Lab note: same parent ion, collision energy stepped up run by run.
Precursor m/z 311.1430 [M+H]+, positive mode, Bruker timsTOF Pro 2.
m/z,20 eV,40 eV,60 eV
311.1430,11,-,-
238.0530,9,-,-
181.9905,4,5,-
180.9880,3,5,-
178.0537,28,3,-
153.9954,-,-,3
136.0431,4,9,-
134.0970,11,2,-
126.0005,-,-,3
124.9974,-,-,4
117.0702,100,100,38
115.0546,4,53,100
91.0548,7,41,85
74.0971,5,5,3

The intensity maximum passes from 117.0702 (C9H9+) at low energy to 115.0546 (C9H7+) at high energy.
Which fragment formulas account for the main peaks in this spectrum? 178.0537 C6H12NO3S+, 134.0970 C9H12N+, 117.0702 C9H9+, 115.0546 C9H7+, 91.0548 C7H7+. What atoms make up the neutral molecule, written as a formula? C15H22N2O3S. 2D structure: CCN(CC)S(=O)(=O)CC(=O)NCC1Cc2ccccc21. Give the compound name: N-({bicyclo[4.2.0]octa-1,3,5-trien-7-yl}methyl)-2-(diethylsulfamoyl)acetamide.
